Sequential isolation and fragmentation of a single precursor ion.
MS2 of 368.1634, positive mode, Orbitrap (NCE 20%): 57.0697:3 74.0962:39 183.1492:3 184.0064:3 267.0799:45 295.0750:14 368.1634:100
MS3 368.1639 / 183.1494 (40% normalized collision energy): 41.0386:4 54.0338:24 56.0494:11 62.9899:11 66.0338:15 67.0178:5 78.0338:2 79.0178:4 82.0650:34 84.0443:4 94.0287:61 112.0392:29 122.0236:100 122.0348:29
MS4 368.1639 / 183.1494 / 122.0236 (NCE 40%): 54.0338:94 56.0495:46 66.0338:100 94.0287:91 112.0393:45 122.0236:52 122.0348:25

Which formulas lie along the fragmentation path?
C17H26N3O4S+, minus C7H7NO3S gives C10H19N2O+
- Selected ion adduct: [M+H]+
- Chemical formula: C17H25N3O4S
- Top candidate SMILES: CC(C)CNC(=O)C1CCN(C(=O)c2ccc(S(C)(=O)=O)nc2)CC1
